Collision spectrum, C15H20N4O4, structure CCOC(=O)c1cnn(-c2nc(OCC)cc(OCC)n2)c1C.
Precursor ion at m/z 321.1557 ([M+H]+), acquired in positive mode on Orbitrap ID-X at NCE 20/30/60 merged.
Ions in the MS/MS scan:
321.156:999(C15H21N4O4+) 293.124:514(C13H17N4O4+) 265.093:488(C11H13N4O4+) 237.062:112 155.081:351(C7H11N2O2+) 139.050:146(C6H7N2O2+) 127.050:669(C5H7N2O2+) 111.019:339 109.039:27(C5H5N2O+) 83.060:101(C4H7N2+) 68.997:198 43.029:163
